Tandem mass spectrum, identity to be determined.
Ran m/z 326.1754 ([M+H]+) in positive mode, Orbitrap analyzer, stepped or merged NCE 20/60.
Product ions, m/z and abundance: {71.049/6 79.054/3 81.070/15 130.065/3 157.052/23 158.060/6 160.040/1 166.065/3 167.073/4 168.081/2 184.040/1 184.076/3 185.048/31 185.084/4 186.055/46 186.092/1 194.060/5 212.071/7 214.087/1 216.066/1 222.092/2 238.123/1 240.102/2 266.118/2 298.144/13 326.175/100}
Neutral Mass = 325.1678
Precursor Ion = C20H24NO3+
Fragments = 298.144 C18H20NO3+, 212.071 C13H10NO2+, 186.055 C11H8NO2+, 185.048 C11H7NO2+, 158.060 C10H8NO+, 157.052 C10H7NO+, 81.070 C6H9+, 71.049 C4H7O+
Neutral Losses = C2H4 (ethylene) to 298.144
Formula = C20H23NO3
Rdbe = 10
Class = Quinolines and derivatives / Quinolones and derivatives
Groups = ketone; methoxy; benzene ring; pyridine
Smiles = COC1CCC(C(=O)c2ccc3nc4c(cc3c2)CCCO4)CC1
